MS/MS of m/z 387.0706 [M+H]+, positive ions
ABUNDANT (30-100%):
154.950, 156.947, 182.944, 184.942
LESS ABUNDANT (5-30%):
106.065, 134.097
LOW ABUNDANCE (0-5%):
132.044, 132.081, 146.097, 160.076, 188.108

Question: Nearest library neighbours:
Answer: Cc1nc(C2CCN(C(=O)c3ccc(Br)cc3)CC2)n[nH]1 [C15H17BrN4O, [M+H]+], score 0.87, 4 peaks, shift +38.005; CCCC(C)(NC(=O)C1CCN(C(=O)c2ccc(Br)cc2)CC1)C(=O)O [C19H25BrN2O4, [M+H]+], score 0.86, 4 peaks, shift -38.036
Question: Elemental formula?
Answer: C19H19BrN2O2
Question: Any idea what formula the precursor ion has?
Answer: C19H20BrN2O2+
Question: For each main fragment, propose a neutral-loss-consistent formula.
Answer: 182.944 C7H4BrO+, 160.076 C10H10NO+, 154.950 C6H4Br+, 134.097 C9H12N+, 106.065 C7H8N+
Question: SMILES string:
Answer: O=C(NCCC(=O)N1CCCc2ccccc21)c1ccc(Br)cc1
Question: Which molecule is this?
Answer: 4-bromo-N-[3-oxo-3-(1,2,3,4-tetrahydroquinolin-1-yl)propyl]benzamide
Question: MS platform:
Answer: Bruker timsTOF Pro 2
Question: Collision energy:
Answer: 60 eV
Question: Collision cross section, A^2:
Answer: 188.8
